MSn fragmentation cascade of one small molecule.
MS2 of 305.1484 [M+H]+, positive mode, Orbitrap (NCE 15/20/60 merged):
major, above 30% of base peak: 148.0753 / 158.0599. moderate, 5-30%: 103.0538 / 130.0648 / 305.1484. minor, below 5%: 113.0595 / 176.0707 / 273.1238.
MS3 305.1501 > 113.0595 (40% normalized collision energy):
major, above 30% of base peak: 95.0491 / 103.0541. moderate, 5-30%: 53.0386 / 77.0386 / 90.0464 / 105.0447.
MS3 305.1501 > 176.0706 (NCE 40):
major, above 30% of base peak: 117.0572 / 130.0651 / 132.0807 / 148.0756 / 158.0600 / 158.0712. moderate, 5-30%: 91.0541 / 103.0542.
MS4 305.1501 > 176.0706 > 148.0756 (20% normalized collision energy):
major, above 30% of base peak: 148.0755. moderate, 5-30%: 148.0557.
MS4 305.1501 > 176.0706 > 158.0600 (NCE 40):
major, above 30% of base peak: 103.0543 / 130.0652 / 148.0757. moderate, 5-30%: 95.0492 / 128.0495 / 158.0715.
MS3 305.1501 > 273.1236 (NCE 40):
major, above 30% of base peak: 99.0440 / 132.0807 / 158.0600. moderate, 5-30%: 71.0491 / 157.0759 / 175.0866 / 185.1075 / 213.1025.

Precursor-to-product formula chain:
C16H21N2O4+ -(C10H12N2O2)-> C6H9O2+
C16H21N2O4+ -(CH4O)-> C15H17N2O3+
1. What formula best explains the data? C16H20N2O4
2. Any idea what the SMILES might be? COCC(C)(CC(=O)O)NC(=O)c1cccc2c1ccn2C
